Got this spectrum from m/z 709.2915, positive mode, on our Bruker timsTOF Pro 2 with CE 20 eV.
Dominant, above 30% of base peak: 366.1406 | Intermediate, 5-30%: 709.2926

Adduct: [2M+Na]+
Identify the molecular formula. C16H20F3N3O2
